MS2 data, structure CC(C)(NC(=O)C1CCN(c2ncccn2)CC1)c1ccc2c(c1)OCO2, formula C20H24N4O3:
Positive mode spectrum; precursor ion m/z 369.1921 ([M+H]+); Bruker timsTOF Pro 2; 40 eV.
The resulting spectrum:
STRONG, >30%: 163.0761 | MEDIUM, 5-30%: 105.0708 / 133.0658 / 135.0452 | WEAK, <5%: 162.1033 / 190.0981
